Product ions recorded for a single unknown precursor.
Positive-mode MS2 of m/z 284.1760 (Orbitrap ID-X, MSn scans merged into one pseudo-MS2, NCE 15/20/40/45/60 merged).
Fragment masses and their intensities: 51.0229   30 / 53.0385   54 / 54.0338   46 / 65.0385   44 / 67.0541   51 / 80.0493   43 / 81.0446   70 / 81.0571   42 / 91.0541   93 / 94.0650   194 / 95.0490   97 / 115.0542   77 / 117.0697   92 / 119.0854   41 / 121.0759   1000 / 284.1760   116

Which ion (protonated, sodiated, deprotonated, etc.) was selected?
[M+H]+
So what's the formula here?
C17H21N3O
Rings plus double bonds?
9
Structure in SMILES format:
CCc1cccc(CC(=O)NC2CCCc3cn[nH]c32)c1
